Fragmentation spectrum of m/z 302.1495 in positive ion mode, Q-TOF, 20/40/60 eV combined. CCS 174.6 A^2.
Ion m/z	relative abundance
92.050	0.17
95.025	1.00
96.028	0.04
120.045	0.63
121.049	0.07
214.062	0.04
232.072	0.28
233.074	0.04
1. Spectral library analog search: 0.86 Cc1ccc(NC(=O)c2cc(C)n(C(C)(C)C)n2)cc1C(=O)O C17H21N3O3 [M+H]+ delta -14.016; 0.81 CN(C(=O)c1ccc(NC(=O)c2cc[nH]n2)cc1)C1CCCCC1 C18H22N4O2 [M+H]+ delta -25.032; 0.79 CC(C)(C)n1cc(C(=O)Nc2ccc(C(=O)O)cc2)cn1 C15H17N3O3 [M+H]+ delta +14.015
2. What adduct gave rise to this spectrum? [M+H]+
3. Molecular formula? C16H19N3O3
4. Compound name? 3-[1-(pentan-3-yl)-1H-pyrazole-5-amido]benzoic acid
5. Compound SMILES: CCC(CC)n1nccc1C(=O)Nc1cccc(C(=O)O)c1
